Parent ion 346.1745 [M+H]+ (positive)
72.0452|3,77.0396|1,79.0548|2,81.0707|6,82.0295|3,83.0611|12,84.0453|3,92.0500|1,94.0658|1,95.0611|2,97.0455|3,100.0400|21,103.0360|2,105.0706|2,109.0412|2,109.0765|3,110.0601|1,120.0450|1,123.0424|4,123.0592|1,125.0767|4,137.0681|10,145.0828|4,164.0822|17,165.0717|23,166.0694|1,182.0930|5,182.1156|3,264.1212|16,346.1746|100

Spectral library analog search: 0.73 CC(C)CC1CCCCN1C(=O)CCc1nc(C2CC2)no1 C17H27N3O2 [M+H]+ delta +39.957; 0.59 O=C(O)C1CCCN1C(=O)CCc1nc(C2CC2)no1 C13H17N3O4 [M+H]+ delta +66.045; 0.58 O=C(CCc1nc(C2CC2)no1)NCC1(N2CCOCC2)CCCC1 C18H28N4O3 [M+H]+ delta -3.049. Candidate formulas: C16H22F3N3O2 (+2.4 ppm), C14H27N5OS2 (+4.4 ppm), C18H29ClFNS (-6.1 ppm), C19H19N7 (-8.6 ppm); 46 CHNOPSFCl formulas within 10 ppm. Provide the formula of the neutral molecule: C16H22F3N3O2. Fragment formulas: 182.0930 C8H12N3O2+, 164.0822 C8H10N3O+, 125.0767 C8H10F+, 83.0611 C4H7N2+, 81.0707 C6H9+. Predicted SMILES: O=C(CCc1nc(C2CC2)no1)NC1CCCCC1CC(F)(F)F. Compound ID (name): 3-(3-cyclopropyl-1,2,4-oxadiazol-5-yl)-N-[(1S,2S)-2-(2,2,2-trifluoroethyl)cyclohexyl]propanamide. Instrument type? Bruker timsTOF Pro 2. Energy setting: stepped 20/40/60 eV. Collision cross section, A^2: 180.2.
